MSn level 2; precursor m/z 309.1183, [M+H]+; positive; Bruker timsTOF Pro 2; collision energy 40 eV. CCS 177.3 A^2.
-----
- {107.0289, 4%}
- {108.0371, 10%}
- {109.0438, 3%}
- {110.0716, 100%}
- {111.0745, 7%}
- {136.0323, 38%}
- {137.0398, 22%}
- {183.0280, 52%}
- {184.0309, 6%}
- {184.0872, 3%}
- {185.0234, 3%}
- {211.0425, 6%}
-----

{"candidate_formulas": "C14H17FN4OS (+1.0 ppm), C8H19F3N4O3S (-6.4 ppm), C12H21ClN2O5 (-9.3 ppm); 44 CHNOPSFCl formulas within 10 ppm", "formula": "C14H17FN4OS", "rdbe": "8", "smiles": "CSCc1cc(C(=O)NCCc2nncn2C)ccc1F"}
